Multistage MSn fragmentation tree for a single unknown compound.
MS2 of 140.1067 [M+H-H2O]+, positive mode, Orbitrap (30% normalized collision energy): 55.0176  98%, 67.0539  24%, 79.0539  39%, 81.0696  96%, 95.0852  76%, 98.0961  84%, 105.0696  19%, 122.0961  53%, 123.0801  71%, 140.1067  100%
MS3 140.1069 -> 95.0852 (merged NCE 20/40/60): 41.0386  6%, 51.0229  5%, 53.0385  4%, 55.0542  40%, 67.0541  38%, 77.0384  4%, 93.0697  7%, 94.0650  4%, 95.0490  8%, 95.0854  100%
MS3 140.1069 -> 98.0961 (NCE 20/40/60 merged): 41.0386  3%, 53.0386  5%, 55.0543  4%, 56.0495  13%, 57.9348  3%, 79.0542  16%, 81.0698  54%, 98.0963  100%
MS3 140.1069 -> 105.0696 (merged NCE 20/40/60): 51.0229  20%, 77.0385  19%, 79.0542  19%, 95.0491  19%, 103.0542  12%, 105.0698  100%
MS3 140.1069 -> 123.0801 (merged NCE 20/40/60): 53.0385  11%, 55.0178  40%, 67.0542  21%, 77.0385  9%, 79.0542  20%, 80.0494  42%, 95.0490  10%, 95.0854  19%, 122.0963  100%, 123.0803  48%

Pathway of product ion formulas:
C8H14NO+ -(CH3NO)-> C7H11+
C8H14NO+ -(C2H2O)-> C6H12N+
C8H14NO+ -(H5NO)-> C8H9+
C8H14NO+ -(H3N)-> C8H11O+
formula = C8H15NO2
name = Gababutin
smiles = C1CCC(CN)(CC(=O)O)C1
